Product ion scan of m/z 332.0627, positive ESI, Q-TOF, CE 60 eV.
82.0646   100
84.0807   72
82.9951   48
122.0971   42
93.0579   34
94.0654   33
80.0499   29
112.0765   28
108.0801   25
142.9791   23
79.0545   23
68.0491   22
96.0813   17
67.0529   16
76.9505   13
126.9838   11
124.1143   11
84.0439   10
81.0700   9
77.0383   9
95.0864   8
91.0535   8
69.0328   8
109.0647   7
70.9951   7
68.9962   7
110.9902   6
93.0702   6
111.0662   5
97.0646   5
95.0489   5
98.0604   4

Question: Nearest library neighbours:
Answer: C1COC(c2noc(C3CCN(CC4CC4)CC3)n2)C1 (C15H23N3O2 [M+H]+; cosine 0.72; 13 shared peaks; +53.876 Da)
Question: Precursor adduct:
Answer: [M+H]+
Question: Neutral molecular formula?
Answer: C13H17NO5S2
Question: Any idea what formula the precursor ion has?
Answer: C13H18NO5S2+
Question: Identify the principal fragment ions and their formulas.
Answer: 122.0971 C8H12N+; 112.0765 C6H10NO+; 94.0654 C6H8N+; 93.0579 C6H7N+; 84.0807 C5H10N+; 82.9951 C4H3S+; 82.0646 C5H8N+; 80.0499 C5H6N+
Question: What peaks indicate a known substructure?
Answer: 84.0807 = tetrahydropyridinium (piperidine type)
Question: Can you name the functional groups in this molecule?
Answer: carboxylic acid; alcohol; sulfonamide; piperidine; thiophene
Question: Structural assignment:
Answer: O=C(O)c1cc(S(=O)(=O)N2CCC(C3(O)CC3)CC2)cs1
